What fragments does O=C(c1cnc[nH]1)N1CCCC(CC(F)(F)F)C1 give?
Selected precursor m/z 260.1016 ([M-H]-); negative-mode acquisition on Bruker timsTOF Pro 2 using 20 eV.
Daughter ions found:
strong (>30%): 200.0830 220.0895 240.0959 260.1022
weak (<5%): 113.0153
